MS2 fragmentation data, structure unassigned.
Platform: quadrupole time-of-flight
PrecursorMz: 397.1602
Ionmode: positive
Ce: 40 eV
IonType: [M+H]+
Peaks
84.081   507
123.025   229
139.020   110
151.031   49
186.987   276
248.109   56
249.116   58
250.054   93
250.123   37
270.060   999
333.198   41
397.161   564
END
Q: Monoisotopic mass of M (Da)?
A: 396.1519
Q: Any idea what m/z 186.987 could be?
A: C7H4FO3S+
Q: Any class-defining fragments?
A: 84.081 = tetrahydropyridinium (piperidine type)
Q: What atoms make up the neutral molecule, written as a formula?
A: C19H25FN2O4S
Q: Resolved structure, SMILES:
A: O=C(c1ccc(F)c(S(=O)(=O)N2CCCCC2)c1)N1CCC2(CCOC2)C1
